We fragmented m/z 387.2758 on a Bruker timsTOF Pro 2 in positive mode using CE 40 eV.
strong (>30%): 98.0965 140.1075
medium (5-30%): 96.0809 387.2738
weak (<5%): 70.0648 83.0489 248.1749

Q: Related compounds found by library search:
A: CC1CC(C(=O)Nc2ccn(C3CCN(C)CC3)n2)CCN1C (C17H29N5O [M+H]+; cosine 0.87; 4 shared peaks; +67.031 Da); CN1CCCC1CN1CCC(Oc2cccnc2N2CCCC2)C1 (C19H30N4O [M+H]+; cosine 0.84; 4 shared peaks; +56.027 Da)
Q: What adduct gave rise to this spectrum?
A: [M+H]+
Q: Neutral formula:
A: C22H34N4O2
Q: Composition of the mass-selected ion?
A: C22H35N4O2+
Q: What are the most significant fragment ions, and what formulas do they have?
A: 140.1075 C8H14NO+; 98.0965 C6H12N+; 96.0809 C6H10N+
Q: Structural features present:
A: amide, tertiary amine, benzene ring, piperidine
Q: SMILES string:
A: Cc1ccc(NC(=O)CC2CCN(C)CC2)cc1NC(=O)CN1CCCCC1
Q: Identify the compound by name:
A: N-{4-methyl-3-[2-(piperidin-1-yl)acetamido]phenyl}-2-(1-methylpiperidin-4-yl)acetamide
